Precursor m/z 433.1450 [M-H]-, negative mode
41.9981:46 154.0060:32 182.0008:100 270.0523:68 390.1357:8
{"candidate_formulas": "C21H24ClFN4O3 (+0.4 ppm), C23H28Cl2N2O2 (-1.2 ppm), C14H30Cl2FN6O2P (-1.4 ppm); 111 CHNOPSFCl formulas within 5 ppm", "formula": "C21H24ClFN4O3", "fragments": "41.9981 CNO-", "diagnostic_ions": "41.9981 = cyanate", "smiles": "CC1CN(Cc2ccc(F)cc2)CCN1C(=O)COc1ccc(Cl)cc1NC(N)=O", "instrument": "Orbitrap ID-X", "collision_energy": "NCE 20%"}
